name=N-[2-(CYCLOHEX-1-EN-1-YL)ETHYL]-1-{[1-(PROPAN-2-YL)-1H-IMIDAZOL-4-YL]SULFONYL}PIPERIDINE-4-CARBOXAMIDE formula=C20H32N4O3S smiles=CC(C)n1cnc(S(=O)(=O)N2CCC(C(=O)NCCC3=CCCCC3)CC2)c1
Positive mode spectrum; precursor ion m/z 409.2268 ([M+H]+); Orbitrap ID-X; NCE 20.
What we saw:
mz, rel_int
111.091, 3
256.111, 5
284.106, 29
301.133, 22
313.133, 4
409.226, 100
